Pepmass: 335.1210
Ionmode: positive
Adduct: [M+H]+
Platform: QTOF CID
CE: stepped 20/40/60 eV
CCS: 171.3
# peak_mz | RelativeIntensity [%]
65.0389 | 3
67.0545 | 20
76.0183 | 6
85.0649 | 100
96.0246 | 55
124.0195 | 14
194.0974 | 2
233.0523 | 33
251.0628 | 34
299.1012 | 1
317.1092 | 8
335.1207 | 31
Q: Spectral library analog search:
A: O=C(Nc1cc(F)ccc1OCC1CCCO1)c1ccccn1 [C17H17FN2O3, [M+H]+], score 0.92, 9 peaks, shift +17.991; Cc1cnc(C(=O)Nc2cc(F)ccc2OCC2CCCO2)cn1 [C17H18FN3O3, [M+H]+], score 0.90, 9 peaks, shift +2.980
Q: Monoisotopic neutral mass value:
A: 334.1129
Q: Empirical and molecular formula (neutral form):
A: C17H16F2N2O3
Q: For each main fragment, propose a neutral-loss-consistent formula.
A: 251.0628 C12H9F2N2O2+; 233.0523 C12H7F2N2O+; 96.0246 C5H3FN+; 85.0649 C5H9O+; 67.0545 C5H7+
Q: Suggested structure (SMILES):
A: O=C(Nc1cc(F)ccc1OCC1CCCO1)c1ccc(F)cn1
